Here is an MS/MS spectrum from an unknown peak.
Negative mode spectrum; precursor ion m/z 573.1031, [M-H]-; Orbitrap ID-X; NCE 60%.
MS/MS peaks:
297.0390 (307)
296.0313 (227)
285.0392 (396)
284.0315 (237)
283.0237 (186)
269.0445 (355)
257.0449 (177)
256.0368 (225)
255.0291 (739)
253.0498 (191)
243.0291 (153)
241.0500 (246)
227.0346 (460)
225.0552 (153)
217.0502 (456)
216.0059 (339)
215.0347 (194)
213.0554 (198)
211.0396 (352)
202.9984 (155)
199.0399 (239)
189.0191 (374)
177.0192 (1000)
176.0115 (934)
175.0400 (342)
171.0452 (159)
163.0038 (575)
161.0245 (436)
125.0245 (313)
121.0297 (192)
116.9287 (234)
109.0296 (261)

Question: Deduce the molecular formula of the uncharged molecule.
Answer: C30H22O12
Question: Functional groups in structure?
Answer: lactone; phenol; alcohol; benzene ring
Question: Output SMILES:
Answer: O=C1Oc2cc(O)c3c(c2C12c1c(O)cc(O)cc1OC2c1ccc(O)c(O)c1)OC(c1ccc(O)c(O)c1)C(O)C3
Question: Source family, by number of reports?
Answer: Pinaceae
